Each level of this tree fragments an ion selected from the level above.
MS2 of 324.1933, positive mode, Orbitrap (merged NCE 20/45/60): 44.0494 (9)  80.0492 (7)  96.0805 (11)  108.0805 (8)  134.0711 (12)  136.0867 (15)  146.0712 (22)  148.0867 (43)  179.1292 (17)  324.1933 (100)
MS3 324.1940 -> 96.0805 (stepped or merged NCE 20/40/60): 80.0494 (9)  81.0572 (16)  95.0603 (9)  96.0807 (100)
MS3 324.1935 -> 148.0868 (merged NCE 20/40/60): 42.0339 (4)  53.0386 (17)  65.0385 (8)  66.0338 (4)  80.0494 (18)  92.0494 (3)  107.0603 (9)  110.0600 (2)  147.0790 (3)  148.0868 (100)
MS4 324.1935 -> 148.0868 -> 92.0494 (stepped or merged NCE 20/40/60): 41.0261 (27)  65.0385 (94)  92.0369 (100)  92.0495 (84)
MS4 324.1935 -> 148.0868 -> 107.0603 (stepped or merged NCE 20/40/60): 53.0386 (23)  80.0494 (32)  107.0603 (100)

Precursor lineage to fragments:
C17H22N7+ -(C11H12N6)-> C6H10N+
C17H22N7+ -(C9H12N4)-> C8H10N3+ -(C2H4N2)-> C6H6N+
C17H22N7+ -(C9H12N4)-> C8H10N3+ -(C2H3N)-> C6H7N2+
{"adduct": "[M+H]+", "formula": "C17H21N7", "smiles": "Cc1nc(C2CN(C)CC23CN(c2ccc(C#N)c(C)n2)C3)n[nH]1", "name": "2-methyl-6-[6-methyl-8-(5-methyl-4H-1,2,4-triazol-3-yl)-2,6-diazaspiro[3.4]octan-2-yl]pyridine-3-carbonitrile"}
